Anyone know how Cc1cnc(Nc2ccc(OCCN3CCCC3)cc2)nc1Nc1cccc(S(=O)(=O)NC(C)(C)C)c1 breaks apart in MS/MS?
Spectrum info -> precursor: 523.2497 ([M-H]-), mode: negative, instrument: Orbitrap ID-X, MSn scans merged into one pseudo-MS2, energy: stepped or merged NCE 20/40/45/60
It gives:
63.9620 (22), 132.0325 (246), 133.0403 (24), 136.0433 (38), 230.1287 (33), 288.1004 (34), 289.1086 (99), 290.1162 (284), 305.1397 (45), 346.1656 (41), 353.0694 (38), 410.1276 (118), 424.1433 (80), 425.1508 (605), 523.2474 (999)
